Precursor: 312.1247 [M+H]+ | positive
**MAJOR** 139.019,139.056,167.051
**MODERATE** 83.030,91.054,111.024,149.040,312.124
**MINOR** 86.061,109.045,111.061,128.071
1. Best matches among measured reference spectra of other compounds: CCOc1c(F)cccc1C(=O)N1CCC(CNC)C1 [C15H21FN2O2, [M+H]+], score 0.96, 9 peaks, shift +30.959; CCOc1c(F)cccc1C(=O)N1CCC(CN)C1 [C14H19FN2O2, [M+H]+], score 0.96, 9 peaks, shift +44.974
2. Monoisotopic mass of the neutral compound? 311.1169
3. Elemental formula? C15H18FNO5
4. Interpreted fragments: 167.051 C9H8FO2+, 139.056 C8H8FO+, 139.019 C7H4FO2+
5. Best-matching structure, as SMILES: CCOc1c(F)cccc1C(=O)N1CCOC(CC(=O)O)C1
6. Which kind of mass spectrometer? Bruker timsTOF Pro 2
7. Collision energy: 20/40/60 eV combined
8. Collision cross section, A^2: 164.5
